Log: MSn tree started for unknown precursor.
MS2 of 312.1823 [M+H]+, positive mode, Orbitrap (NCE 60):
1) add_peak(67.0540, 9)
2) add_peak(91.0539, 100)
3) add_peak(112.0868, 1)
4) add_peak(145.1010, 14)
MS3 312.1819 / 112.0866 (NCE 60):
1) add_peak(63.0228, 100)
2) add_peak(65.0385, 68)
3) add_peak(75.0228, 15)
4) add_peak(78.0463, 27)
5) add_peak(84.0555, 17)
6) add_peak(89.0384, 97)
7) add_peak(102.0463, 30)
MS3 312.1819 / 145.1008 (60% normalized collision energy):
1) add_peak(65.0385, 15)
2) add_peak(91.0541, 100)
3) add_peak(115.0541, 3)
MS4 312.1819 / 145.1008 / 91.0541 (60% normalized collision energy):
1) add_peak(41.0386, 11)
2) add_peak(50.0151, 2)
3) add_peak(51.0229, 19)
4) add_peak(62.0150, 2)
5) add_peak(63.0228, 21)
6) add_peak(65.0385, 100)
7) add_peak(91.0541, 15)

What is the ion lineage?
C17H22N5O+, minus C6H9N5O gives C11H13+, minus C4H6 gives C7H7+
FORMULA: C17H21N5O
SMILES: C1(c2nn[nH]n2)CCN(C(=O)C2(c3ccccc3)CCCC2)C1
